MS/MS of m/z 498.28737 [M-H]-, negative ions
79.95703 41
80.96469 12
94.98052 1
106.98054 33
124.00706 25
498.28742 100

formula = C26H45NO6S
diagnostic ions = 124.00706 = taurine, 79.95703 = SO3 radical anion
np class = Terpenoids > Steroids > Cholane steroids
groups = amide, alcohol, sulfonic acid, steroid-type tetracycle
smiles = CC(CCC(=O)NCCS(=O)(=O)O)C1CCC2C3C(O)CC4CC(O)CCC4(C)C3CCC12C
reported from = Homo sapiens
instrument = Orbitrap ID-X, MSn scans merged into one pseudo-MS2
collision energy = stepped or merged NCE 20/40/60/75
